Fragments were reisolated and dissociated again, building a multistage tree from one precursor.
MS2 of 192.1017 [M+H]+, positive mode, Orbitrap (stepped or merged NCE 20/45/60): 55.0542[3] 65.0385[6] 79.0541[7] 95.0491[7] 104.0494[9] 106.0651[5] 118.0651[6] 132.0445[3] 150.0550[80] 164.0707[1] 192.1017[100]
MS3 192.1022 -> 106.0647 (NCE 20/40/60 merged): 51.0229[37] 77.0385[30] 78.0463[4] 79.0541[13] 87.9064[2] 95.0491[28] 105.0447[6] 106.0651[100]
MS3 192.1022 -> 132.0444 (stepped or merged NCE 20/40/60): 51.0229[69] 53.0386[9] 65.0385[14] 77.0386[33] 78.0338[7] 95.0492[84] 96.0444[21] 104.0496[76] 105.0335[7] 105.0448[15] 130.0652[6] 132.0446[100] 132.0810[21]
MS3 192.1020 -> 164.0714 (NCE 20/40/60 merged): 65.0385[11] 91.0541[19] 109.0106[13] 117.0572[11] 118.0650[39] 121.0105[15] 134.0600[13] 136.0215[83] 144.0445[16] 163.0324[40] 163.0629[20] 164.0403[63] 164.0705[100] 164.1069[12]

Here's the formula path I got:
C11H14NO2+ -(C4H6O2)-> C7H8N+
C11H14NO2+ -(C3H8O)-> C8H6NO+
C11H14NO2+ -(C2H4)-> C9H10NO2+
Question: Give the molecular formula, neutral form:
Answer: C11H13NO2
Question: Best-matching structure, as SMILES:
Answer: O=C(O)c1cccc(N2CCCC2)c1
